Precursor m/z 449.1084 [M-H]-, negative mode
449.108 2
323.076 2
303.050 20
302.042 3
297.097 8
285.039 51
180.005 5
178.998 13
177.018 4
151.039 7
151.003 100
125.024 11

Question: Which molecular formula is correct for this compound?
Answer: C21H22O11
Question: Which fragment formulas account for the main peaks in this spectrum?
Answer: 303.050 C15H11O7-; 285.039 C15H9O6-; 178.998 C8H3O5-; 151.003 C7H3O4-; 125.024 C6H5O3-
Question: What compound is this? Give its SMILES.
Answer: CC1OC(OC2C(=O)c3c(O)cc(O)cc3OC2c2ccc(O)c(O)c2)C(O)C(O)C1O
Question: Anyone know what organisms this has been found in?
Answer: Smilax glabra, Vitis vinifera, Hypericum perforatum, among others
Question: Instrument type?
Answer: Orbitrap ID-X
Question: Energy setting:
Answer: 30% (normalized)
